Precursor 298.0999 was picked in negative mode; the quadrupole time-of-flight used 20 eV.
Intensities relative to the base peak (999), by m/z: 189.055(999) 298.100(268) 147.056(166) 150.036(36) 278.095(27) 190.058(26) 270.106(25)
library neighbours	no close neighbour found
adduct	[M-H]-
formula	C16H14FN3O2
fragments	189.055 C9H7N3O2-; 150.036 C8H5FNO-; 147.056 C8H7N2O-
rdbe	11
smiles	Cn1cc(C(=O)NCc2cccc(F)c2)c(-c2ccoc2)n1
name	N-[(3-fluorophenyl)methyl]-3-(furan-3-yl)-1-methyl-1H-pyrazole-4-carboxamide
